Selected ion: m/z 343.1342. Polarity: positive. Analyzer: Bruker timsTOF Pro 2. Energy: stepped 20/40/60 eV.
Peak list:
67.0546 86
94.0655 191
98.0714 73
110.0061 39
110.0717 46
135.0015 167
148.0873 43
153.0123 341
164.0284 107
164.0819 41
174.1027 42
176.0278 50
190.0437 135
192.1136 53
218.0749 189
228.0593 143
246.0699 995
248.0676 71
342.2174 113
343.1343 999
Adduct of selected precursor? [M+H]+. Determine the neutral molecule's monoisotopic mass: 342.1263. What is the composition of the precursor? C16H19N6OS+. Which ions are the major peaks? 246.0699 C12H12N3OS+; 218.0749 C11H12N3S+; 94.0655 C6H8N+. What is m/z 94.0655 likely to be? C6H8N+. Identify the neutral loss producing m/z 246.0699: C4H7N3. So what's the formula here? C16H18N6OS. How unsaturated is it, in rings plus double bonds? 11. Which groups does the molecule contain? amide; piperidine; thiophene; pyrazole; pyrimidine. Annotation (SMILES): Cc1cc(NC(=O)C2CCCN(c3ncnc4sccc34)C2)[nH]n1.
